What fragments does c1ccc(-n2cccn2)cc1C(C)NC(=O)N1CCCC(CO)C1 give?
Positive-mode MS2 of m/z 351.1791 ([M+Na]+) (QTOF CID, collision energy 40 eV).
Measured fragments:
high (30-100%): 236.079, 351.180
mid (5-30%): 258.125, 237.091
low (0-5%): 237.077, 215.125, 135.081, 193.071
